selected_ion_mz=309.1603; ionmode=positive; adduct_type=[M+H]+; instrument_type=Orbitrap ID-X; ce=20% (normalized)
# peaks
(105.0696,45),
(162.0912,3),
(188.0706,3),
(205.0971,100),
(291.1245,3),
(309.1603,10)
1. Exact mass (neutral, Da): 308.1525
2. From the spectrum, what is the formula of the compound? C19H20N2O2
3. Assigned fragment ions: 291.1245 C19H17NO2+; 205.0971 C11H13N2O2+; 162.0912 C10H12NO+; 105.0696 C8H9+
4. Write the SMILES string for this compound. CC(NC(=O)c1ccc(NC(=O)C2CC2)cc1)c1ccccc1
